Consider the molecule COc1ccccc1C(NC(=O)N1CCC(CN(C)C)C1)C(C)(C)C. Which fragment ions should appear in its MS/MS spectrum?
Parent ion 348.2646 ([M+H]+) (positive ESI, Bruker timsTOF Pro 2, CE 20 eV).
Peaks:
348.266:0.634
177.128:1.000
172.145:0.365
155.119:0.058
135.081:0.180
129.139:0.049
121.066:0.287
CCS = 182.3
